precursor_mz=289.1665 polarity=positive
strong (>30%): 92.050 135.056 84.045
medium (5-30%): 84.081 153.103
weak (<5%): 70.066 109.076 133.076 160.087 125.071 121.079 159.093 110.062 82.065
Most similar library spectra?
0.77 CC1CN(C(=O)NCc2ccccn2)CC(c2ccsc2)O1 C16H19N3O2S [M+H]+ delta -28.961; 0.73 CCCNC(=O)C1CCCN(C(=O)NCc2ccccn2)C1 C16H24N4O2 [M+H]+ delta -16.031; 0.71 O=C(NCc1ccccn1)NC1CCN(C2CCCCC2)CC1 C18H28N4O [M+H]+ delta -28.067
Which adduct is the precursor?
[M+H]+
Which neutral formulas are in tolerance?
C15H20N4O2 (+2.1 ppm), C9H22F2N4O4 (-5.9 ppm), C8H17FN10O (+7.4 ppm); 15 CHNOPSFCl formulas within 10 ppm
What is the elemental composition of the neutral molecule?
C15H20N4O2
Which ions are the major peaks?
153.103 C8H13N2O+; 135.056 C7H7N2O+; 133.076 C8H9N2+; 109.076 C6H9N2+; 92.050 C6H6N+; 84.081 C5H10N+; 84.045 C4H6NO+; 70.066 C4H8N+
RDBE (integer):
8
Identify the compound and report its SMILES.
Cc1cccc(NC(=O)C2CCCN2C(=O)N2CCC2)n1
Which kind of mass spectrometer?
Bruker timsTOF Pro 2
Collision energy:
60 eV
Collision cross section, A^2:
168.0
